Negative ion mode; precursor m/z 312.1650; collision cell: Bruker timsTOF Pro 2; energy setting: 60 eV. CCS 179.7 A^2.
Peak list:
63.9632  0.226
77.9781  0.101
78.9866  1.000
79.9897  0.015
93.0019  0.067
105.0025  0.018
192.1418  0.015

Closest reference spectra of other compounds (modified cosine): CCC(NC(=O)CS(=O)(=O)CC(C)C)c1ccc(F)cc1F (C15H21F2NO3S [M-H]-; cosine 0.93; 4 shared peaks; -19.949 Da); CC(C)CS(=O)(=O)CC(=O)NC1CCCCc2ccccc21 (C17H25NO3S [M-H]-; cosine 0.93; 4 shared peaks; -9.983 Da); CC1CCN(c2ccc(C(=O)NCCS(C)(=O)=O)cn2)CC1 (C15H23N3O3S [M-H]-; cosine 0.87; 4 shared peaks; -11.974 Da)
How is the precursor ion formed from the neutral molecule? [M-H]-
Determine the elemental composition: C16H27NO3S
Seeing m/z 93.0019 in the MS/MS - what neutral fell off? C14H21NO
Can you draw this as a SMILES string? CC(C)CS(=O)(=O)CC(=O)NC1CC2CC1C1CCCC21
